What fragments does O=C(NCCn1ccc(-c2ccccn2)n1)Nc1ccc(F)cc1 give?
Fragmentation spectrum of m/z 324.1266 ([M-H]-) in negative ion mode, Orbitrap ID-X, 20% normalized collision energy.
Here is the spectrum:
41.998 3 CNO-
110.041 100 C6H5FN-
144.056 60 C8H6N3-
179.062 16
324.124 5 C17H15FN5O-
